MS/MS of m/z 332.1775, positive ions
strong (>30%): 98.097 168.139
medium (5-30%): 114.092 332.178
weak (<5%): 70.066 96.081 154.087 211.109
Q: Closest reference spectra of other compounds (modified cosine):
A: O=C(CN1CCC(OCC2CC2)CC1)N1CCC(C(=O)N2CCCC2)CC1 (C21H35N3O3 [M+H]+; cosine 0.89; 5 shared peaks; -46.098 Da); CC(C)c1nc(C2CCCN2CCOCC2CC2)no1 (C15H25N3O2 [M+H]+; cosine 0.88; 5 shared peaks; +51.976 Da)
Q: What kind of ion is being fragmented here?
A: [M+H]+
Q: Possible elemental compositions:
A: C10H24ClF2N7O (+1.0 ppm), C18H22FN3O2 (+1.9 ppm), C17H27ClFNO2 (-3.7 ppm); 37 CHNOPSFCl formulas within 10 ppm
Q: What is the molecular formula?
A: C18H22FN3O2
Q: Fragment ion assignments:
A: 168.139 C10H18NO+; 114.092 C6H12NO+; 98.097 C6H12N+
Q: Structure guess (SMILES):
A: Fc1ccc(-c2nnc(CN3CCC(OCC4CC4)CC3)o2)cc1
Q: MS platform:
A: Bruker timsTOF Pro 2
Q: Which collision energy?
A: 20/40/60 eV combined
Q: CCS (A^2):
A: 187.8
